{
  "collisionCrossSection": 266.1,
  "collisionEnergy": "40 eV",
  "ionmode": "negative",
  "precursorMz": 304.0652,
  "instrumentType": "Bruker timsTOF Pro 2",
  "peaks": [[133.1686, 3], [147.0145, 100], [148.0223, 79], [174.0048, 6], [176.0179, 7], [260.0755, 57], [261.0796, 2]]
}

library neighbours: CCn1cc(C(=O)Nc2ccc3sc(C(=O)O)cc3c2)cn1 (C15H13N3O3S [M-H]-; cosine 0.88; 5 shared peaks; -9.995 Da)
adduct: [M-H]-
neutral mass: 305.0722
formula: C15H15NO4S
fragments: 260.0755 C14H14NO2S-; 148.0223 C8H6NS-; 147.0145 C8H5NS-
smiles: O=C(COCC1CC1)Nc1ccc2sc(C(=O)O)cc2c1
